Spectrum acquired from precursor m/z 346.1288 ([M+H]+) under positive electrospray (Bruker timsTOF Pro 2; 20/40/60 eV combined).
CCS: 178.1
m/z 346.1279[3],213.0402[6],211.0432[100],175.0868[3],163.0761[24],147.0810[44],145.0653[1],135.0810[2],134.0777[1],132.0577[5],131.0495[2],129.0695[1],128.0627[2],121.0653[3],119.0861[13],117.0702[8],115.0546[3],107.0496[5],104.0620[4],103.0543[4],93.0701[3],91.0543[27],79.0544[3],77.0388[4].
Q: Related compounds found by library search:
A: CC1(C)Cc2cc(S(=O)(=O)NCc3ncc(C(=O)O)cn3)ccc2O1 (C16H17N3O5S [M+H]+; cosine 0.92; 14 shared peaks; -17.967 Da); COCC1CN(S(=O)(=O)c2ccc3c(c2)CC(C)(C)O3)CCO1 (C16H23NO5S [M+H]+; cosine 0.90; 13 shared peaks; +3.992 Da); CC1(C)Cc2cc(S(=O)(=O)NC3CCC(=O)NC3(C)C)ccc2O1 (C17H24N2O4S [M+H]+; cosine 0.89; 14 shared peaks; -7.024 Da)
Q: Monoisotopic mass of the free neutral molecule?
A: 345.1210
Q: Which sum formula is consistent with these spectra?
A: C16H21F2NO3S
Q: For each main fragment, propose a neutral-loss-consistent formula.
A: 211.0432 C10H11O3S+; 119.0861 C9H11+; 117.0702 C9H9+; 107.0496 C7H7O+; 91.0543 C7H7+
Q: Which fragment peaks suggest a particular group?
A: 91.0543 = benzyl/tropylium; 77.0388 = phenyl
Q: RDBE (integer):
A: 6
Q: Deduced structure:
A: CC1(C)Cc2cc(S(=O)(=O)NC3CCCC(F)(F)C3)ccc2O1
